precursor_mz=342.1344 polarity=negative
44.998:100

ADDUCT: [M+HCOO]-
FORMULA: C18H19NO3
PRECURSOR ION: C19H20NO5-
SMILES: COc1ccc(C(O)CNC(=O)C=Cc2ccccc2)cc1
NAME: (-)-aegeline
INSTRUMENT: Orbitrap ID-X
COLLISION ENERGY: NCE 60%
